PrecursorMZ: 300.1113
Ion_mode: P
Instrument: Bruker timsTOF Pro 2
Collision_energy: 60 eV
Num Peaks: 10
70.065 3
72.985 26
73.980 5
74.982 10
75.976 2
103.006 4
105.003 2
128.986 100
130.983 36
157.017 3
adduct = [M+H]+
formula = C13H18ClN3O3
fragments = 157.017 C6H6ClN2O+, 128.986 C4H2ClN2O+, 103.006 C3H4ClN2+
name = 3-[1-(4-chloro-1-ethyl-1H-pyrazol-5-yl)-N-cyclopropylformamido]-2-methylpropanoic acid
smiles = CCn1ncc(Cl)c1C(=O)N(CC(C)C(=O)O)C1CC1
